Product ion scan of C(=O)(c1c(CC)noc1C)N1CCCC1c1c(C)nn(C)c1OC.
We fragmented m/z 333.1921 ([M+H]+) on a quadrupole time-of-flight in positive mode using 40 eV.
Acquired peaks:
strong (>30%): 68.013 [C3H2NO+] 96.045 [C5H6NO+] 138.056 [C7H8NO2+]
medium (5-30%): 127.087 [C6H11N2O+] 149.072 [C8H9N2O+] 165.102 [C9H13N2O+] 179.118 [C10H15N2O+]
weak (<5%): 154.123
Ion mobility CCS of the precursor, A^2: 180.8
